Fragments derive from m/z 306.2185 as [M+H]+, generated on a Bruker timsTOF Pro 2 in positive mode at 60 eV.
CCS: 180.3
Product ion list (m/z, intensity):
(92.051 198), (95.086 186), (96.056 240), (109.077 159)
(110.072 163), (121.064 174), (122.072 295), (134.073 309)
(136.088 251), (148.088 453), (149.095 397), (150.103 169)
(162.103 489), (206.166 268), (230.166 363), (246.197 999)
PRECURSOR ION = C17H28N3O2+
FRAGMENTS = 246.197 C15H24N3+; 230.166 C14H20N3+; 206.166 C12H20N3+; 162.103 C9H12N3+; 148.088 C8H10N3+; 136.088 C7H10N3+; 134.073 C7H8N3+; 122.072 C6H8N3+
FORMULA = C17H27N3O2
SMILES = COC(=O)C1CCc2nnc(CCC3CCCCC3)n2CC1
